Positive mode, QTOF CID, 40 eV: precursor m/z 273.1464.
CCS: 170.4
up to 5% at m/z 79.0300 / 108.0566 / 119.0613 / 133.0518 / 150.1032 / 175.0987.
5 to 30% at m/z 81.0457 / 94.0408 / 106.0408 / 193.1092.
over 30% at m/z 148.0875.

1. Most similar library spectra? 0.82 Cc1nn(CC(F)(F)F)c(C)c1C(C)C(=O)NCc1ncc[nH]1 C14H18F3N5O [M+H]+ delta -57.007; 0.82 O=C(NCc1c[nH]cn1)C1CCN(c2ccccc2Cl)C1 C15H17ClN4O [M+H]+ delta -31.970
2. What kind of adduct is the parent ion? [M+H]+
3. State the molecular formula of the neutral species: C13H16N6O
4. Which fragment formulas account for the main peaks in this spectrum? 148.0875 C8H10N3+, 106.0408 C5H4N3+, 81.0457 C4H5N2+
5. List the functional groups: amide; pyrrolidine; imidazole; pyrimidine
6. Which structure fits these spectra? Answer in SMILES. O=C(NCc1ncc[nH]1)c1ccnc(N2CCCC2)n1
7. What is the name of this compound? N-[(1H-imidazol-2-yl)methyl]-2-(pyrrolidin-1-yl)pyrimidine-4-carboxamide
